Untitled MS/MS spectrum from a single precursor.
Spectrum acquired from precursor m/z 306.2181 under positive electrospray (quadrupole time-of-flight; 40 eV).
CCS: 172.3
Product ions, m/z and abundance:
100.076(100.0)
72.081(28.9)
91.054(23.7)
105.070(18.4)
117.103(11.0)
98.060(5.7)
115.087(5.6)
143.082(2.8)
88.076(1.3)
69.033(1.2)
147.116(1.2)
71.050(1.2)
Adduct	[M+H]+
Formula	C17H27N3O2
Name	2,2-dimethyl-3-{[(3-methyl-3-phenylbutan-2-yl)carbamoyl]amino}propanamide
Smiles	c1ccc(C(C)(C)C(C)NC(=O)NCC(C)(C)C(N)=O)cc1
